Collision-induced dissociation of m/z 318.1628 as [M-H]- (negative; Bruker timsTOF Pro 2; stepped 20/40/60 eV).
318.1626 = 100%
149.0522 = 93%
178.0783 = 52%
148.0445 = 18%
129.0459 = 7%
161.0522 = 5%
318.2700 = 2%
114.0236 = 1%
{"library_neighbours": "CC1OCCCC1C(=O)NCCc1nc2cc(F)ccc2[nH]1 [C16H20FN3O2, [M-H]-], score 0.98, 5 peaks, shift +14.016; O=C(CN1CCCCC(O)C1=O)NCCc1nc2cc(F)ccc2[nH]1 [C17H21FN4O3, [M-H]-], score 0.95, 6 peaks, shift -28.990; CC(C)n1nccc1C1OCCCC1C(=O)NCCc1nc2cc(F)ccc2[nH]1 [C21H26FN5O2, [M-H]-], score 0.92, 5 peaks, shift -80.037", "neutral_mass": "319.1696", "formula": "C17H22FN3O2", "smiles": "CC1(C)CC(C(=O)NCCc2nc3cc(F)ccc3[nH]2)CCO1"}
